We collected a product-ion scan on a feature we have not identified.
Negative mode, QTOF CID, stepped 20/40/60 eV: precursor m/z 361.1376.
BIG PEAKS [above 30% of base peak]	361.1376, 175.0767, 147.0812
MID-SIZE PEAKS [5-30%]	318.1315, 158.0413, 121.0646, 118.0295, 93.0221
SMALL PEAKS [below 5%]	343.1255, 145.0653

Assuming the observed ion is [M-H]-, M is 361.1376 + 1.0073 = 362.1449 Da.
Taking C19H20F2N2O3 from the 92 candidates at 10 ppm (+1.9 ppm error, RDBE 10).
So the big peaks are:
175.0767 C11H11O2-, loss of C8H8F2N2O
147.0812 C10H11O-, loss of C9H8F2N2O2
121.0646 C8H9O-, loss of C11H10F2N2O2
118.0295 C7H4NO-, loss of C12H15F2NO2
93.0221 C5H3NO-, loss of C14H16F2NO2
Fragment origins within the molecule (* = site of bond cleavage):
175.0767 *C(=O)C1Cc2cc(C)c(C)cc2O1
147.0812 *C1Cc2cc(C)c(C)cc2O1
121.0646 *Oc1cc(C)c(C)cc1*
118.0295 *COc1cc(C*)ccn1
Formula C19H20F2N2O3 - structure Cc1cc2c(cc1C)OC(C(=O)NCc1ccnc(OCC(F)F)c1)C2.
